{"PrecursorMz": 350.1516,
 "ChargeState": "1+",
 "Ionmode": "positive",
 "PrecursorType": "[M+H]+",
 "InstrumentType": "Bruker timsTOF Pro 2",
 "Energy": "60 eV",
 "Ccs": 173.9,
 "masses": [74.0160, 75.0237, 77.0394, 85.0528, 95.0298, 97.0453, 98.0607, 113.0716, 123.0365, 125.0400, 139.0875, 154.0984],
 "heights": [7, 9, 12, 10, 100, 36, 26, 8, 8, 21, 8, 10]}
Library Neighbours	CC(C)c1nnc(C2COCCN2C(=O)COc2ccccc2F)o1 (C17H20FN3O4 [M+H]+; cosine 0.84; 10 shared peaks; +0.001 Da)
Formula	C17H20FN3O4
Rdbe	9
Groups	amide; benzene ring; morpholine; aryl fluoride
Smiles	CC(C)c1nnc(C2CN(C(=O)COc3ccc(F)cc3)CCO2)o1
